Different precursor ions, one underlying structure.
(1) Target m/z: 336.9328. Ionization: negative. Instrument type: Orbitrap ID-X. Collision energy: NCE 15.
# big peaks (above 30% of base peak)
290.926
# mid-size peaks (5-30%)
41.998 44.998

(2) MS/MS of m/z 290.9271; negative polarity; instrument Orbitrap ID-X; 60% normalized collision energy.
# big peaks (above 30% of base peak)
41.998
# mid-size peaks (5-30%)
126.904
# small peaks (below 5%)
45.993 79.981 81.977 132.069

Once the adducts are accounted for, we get 291.9346 from 336.9328 as [M+HCOO]-; 291.9344 from 290.9271 as [M-H]-.
FORMULA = C7H5IN2O3
FRAGMENTS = from the [M+HCOO]- precursor, 290.926 C7H4IN2O3-, 41.998 CNO-
CLASS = Benzenoids > Benzene and substituted derivatives > Benzoic acids and derivatives
SMILES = NC(=O)c1ccc(I)c([N+](=O)[O-])c1
NAME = 4-Iodo-3-nitrobenzamide
